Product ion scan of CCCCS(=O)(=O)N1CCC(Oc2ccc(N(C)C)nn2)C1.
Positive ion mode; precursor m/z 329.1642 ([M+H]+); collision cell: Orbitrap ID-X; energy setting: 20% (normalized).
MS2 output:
57.0696 Th, 6 C4H9+
70.0646 Th, 37 C4H8N+
140.0813 Th, 100 C6H10N3O+
190.0892 Th, 73 C8H16NO2S+
329.1639 Th, 87 C14H25N4O3S+
